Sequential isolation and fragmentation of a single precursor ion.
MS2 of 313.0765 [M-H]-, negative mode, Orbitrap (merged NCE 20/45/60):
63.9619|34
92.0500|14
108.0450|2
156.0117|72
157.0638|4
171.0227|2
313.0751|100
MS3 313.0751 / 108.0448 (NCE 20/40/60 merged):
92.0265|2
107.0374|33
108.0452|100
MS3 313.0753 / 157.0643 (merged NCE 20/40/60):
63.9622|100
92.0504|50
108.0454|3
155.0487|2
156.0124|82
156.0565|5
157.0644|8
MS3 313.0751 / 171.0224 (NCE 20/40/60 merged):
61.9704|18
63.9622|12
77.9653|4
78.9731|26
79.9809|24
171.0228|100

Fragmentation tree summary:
C15H13N4O2S-, minus C6H6NO2S gives C9H7N3-
C15H13N4O2S-, minus C9H6N2 gives C6H7N2O2S-
What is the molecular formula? C15H14N4O2S. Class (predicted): Pyrazoles. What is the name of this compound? sulfaphenazole. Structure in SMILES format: Nc1ccc(S(=O)(=O)Nc2ccnn2-c2ccccc2)cc1.
